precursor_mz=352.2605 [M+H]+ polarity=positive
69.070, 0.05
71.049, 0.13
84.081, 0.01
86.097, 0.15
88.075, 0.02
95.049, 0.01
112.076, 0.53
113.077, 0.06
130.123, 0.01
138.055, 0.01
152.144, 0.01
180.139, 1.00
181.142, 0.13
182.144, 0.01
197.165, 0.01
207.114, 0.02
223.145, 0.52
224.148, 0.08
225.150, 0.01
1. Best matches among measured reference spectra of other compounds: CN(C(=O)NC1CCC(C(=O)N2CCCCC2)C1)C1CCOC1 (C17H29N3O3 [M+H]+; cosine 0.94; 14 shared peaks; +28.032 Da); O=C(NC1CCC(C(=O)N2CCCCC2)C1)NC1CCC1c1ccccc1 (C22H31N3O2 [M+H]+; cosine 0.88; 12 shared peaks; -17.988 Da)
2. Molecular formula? C19H33N3O3
3. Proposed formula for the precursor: C19H34N3O3+
4. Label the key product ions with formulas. 223.145 C12H19N2O2+; 180.139 C11H18NO+; 112.076 C6H10NO+; 86.097 C5H12N+; 71.049 C4H7O+
5. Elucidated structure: C1CCCN(C(=O)C2CCC(NC(=O)NC3CC3(C)OC(C)C)C2)C1
6. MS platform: Bruker timsTOF Pro 2
7. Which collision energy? 40 eV
8. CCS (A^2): 192.8
